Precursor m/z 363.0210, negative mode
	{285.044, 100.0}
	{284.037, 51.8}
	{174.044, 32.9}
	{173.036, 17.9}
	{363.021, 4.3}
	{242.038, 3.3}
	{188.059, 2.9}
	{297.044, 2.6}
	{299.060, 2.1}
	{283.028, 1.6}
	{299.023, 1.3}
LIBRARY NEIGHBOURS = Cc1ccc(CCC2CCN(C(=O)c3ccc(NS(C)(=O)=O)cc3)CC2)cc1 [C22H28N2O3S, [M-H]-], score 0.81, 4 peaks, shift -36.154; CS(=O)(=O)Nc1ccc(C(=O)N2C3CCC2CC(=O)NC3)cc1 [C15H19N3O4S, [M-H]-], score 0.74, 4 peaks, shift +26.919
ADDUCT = [M-H]-
CANDIDATE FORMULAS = C16H13ClN2O4S (-0.5 ppm), C10H14ClN6O3PS (+2.3 ppm), C10H13Cl2F3N4O3 (-9.4 ppm); 170 CHNOPSFCl formulas within 10 ppm
FORMULA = C16H13ClN2O4S
PRECURSOR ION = C16H12ClN2O4S-
FRAGMENTS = 285.044 C15H10ClN2O2-; 174.044 C9H6N2O2-; 173.036 C9H5N2O2-
SMILES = CS(=O)(=O)Cc1nc2ccc(Oc3ccc(Cl)cc3)cc2c(=O)[nH]1
NAME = 6-(4-chlorophenoxy)-2-(methanesulfonylmethyl)-3,4-dihydroquinazolin-4-one
INSTRUMENT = Bruker timsTOF Pro 2
COLLISION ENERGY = 40 eV
CCS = 188.1
